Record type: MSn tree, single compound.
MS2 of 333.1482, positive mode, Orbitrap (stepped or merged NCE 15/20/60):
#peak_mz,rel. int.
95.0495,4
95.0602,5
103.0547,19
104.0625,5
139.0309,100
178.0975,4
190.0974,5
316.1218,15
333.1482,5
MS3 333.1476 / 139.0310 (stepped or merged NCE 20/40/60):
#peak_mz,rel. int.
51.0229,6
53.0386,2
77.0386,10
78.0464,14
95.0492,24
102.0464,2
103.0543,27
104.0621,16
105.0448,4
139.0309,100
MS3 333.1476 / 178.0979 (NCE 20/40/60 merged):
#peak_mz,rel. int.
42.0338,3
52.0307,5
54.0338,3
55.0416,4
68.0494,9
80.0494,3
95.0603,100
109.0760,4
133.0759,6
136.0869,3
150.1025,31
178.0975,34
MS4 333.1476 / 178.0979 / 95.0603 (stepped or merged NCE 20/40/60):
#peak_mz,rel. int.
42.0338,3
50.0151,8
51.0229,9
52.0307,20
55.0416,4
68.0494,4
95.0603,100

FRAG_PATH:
C17H22ClN4O+, minus C9H14N4O gives C8H8Cl+
C17H22ClN4O+, minus C8H10ClN gives C9H12N3O+, minus C4H5NO gives C5H7N2+
Adduct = [M+H]+
Formula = C17H21ClN4O
Smiles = N1C(=O)CCC(NCc2ccc(Cl)cc2C)C1c1ccnn1C
